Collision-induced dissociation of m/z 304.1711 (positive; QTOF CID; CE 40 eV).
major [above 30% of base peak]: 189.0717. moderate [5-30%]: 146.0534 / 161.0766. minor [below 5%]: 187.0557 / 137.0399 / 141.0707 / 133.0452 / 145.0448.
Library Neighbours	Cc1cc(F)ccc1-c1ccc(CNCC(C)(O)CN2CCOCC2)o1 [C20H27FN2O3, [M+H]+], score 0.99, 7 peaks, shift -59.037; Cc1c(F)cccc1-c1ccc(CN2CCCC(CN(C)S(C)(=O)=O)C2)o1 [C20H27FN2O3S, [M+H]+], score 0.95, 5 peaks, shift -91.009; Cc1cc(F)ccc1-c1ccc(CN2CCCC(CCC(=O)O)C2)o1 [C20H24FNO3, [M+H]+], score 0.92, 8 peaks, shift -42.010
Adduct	[M+H]+
Formula	C18H22FNO2
Fragments	189.0717 C12H10FO+; 161.0766 C11H10F+; 146.0534 C10H7F+
Smiles	Cc1cc(F)ccc1-c1ccc(CN2CC(C)C(CO)C2)o1
